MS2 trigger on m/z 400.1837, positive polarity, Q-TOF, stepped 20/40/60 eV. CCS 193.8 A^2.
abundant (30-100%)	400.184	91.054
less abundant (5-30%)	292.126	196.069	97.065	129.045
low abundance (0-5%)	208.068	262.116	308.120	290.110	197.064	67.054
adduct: [M+H]+
neutral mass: 399.1758
precursor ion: C22H24F2N3O2+
fragments: 292.126 C15H16F2N3O+; 196.069 C9H8F2N3+; 129.045 C8H5N2+; 97.065 C6H9O+; 91.054 C7H7+
diagnostic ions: 91.054 = benzyl/tropylium
formula: C22H23F2N3O2
rdbe: 12
groups: alcohol, benzene ring, pyrimidine
smiles: OC1(CN(Cc2ccccc2)c2nc(C(F)F)nc3ccccc23)CCOCC1
name: 4-({benzyl[2-(difluoromethyl)quinazolin-4-yl]amino}methyl)oxan-4-ol
